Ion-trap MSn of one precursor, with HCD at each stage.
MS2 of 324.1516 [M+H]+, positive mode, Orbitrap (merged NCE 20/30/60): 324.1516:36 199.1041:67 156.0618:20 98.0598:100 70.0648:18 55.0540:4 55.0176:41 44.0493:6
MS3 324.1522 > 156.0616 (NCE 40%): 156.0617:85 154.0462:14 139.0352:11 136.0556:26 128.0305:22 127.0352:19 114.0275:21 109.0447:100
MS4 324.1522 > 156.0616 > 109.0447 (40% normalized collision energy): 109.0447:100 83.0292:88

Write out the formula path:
C16H20F2N3O2+ -(C8H12N2O2)-> C8H8F2N+ -(CH2FN)-> C7H6F+
- Which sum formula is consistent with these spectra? C16H19F2N3O2
- Structure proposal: O=C1CCCC(C(=O)N2CCN(c3cccc(F)c3F)CC2)N1
